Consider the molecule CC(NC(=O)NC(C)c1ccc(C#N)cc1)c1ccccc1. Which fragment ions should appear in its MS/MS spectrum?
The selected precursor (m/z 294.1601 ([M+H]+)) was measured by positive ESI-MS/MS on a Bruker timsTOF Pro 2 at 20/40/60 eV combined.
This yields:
high (over 30%): 105.071 | mid (5 to 30%): 190.098 103.055 77.039 130.066 79.054 | low (up to 5%): 294.160
Collision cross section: 173.1
